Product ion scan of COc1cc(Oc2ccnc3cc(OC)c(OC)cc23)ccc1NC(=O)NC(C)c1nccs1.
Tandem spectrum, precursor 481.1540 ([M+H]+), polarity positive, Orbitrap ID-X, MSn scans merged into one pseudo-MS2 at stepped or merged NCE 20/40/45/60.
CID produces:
#1 481.154; 317 C24H25N4O5S+
#2 353.113; 805 C19H17N2O5+
#3 338.090; 232 C18H14N2O5+
#4 337.082; 63 C18H13N2O5+
#5 327.134; 141 C18H19N2O4+
#6 312.111; 154 C17H16N2O4+
#7 189.079; 201 C11H11NO2+
#8 129.048; 132 C5H9N2S+
#9 112.021; 999 C5H6NS+
#10 58.995; 715
#11 57.987; 151
#12 54.034; 35 C3H4N+
